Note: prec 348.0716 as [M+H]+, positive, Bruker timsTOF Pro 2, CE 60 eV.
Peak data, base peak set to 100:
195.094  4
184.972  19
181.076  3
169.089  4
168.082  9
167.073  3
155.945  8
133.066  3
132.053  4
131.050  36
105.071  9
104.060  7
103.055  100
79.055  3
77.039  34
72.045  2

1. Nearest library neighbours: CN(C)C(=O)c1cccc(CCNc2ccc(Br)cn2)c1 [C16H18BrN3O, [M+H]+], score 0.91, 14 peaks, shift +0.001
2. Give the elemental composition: C16H18BrN3O
3. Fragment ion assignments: 184.972 C6H6BrN2+, 131.050 C9H7O+, 105.071 C8H9+, 103.055 C8H7+, 77.039 C6H5+
4. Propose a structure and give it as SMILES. c1(CCNc2ncccc2Br)cccc(C(=O)N(C)C)c1
